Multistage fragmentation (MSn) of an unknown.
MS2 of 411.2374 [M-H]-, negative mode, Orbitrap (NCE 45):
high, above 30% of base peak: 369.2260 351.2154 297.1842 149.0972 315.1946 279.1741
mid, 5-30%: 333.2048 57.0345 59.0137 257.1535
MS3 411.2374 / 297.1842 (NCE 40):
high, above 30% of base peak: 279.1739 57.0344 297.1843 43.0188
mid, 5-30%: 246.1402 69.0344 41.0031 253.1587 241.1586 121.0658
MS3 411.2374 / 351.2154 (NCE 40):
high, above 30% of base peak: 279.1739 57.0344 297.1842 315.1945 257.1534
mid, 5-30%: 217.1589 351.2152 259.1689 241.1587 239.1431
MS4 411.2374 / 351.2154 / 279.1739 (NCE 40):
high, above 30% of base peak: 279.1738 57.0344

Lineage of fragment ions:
C22H35O7-, minus C2H10O5 gives C20H25O2-
C22H35O7-, minus C2H4O2 gives C20H31O5-
FORMULA: C22H36O7
CLASS: Prenol lipids / Diterpenoids
SMILES: C123CC(O)C4(O)C(CC(O)C4(C)C)C(C)(O)C1CCC(C2OC(C)=O)C(C)(O)C3
NAME: Grayanotoxin i
